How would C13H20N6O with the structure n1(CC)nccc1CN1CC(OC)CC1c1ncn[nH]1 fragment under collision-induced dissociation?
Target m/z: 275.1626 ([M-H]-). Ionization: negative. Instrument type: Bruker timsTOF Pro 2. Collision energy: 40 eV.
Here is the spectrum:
81.0325 100
82.0407 6
93.0193 8
94.0406 27
106.0392 5
118.0406 22
120.0560 32
122.0348 8
132.0439 18
133.0513 53
135.0668 6
145.0529 6
167.0937 15
241.1213 34
243.1359 14
275.1607 5
